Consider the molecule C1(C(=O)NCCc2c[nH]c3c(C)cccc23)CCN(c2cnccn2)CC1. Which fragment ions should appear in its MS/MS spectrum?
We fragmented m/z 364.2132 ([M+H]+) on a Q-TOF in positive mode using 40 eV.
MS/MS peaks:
mass/charge | 158.097 | 108.056 | 190.098 | 162.103 | 134.072 | 143.074 | 172.087 | 160.087 | 96.056 | 146.072
intensity | 1000 | 720 | 719 | 678 | 141 | 118 | 96 | 31 | 28 | 27
assignment | C11H12N+ | C5H6N3+ | C10H12N3O+ | C9H12N3+ | C7H8N3+ | C10H9N+ | C10H10N3+ | C9H10N3+ | C4H6N3+ | C8H8N3+
